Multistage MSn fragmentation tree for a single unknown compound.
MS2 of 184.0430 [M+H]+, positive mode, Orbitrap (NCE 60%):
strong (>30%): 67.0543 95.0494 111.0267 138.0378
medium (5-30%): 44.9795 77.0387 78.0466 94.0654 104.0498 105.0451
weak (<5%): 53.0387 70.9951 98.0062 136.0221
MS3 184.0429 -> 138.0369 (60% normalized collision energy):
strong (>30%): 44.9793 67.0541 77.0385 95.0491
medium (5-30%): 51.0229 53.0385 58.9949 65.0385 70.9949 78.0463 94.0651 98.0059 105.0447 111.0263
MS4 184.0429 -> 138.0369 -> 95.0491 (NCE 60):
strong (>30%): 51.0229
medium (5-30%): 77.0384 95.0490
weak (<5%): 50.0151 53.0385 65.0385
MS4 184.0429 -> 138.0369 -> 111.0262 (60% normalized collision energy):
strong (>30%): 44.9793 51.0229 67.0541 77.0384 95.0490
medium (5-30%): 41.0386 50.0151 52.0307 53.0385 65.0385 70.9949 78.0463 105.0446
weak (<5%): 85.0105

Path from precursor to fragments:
C8H10NO2S+ -(CH2O2)-> C7H8NS+ -(CHN)-> C6H7S+
formula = C8H9NO2S
smiles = C1CCc2scnc2C1C(=O)O
